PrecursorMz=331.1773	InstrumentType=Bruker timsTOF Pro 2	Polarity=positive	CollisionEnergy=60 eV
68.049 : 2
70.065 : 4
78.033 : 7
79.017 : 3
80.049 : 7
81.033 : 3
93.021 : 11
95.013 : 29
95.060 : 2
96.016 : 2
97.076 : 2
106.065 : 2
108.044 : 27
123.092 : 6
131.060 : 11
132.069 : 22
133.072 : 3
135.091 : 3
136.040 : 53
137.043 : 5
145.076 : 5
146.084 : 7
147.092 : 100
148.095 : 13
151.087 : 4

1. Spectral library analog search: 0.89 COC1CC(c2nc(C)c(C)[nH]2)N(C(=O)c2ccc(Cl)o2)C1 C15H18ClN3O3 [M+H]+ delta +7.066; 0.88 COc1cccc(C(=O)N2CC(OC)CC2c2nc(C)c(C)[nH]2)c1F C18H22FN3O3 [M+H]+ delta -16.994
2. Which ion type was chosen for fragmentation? [M+H]+
3. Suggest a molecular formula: C17H22N4O3
4. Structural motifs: amide; methoxy; pyridine; pyrrolidine; imidazole
5. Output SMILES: COc1ccc(C(=O)N2CC(OC)CC2c2nc(C)c(C)[nH]2)cn1
